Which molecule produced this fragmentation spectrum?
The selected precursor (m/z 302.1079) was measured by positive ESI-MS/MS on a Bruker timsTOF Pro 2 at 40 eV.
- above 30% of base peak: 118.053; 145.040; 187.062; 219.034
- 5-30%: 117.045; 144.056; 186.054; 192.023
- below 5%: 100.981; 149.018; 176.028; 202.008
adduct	[M+H]+
formula	C14H15N5OS
name	N-(3-tert-butyl-1,2,4-thiadiazol-5-yl)-1H-1,3-benzodiazole-5-carboxamide
smiles	CC(C)(C)c1nsc(NC(=O)c2ccc3[nH]cnc3c2)n1
